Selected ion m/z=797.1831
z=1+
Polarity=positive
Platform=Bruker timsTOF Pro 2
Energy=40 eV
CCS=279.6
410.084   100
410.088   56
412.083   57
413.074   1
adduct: [2M+Na]+
formula: C17H17ClF3N3O2
